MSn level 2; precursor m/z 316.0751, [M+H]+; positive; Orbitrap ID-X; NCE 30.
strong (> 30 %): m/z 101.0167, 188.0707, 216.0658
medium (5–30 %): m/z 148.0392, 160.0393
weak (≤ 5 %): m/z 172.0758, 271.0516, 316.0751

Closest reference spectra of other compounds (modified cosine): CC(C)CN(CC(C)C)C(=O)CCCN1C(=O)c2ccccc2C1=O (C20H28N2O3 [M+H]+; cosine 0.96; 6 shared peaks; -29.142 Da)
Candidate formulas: C15H13N3O3S (+0.2 ppm), C10H14ClN7OS (+2.9 ppm), C9H16Cl2FN5O2 (+4.2 ppm), C8H16ClFN5O3P (+4.7 ppm); 31 CHNOPSFCl formulas within 5 ppm
Neutral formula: C15H13N3O3S
Major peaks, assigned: 216.0658 C12H10NO3+; 188.0707 C11H10NO2+; 160.0393 C9H6NO2+; 148.0392 C8H6NO2+; 101.0167 C3H5N2S+
2D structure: O=C(CCCN1C(=O)c2ccccc2C1=O)Nc1nccs1
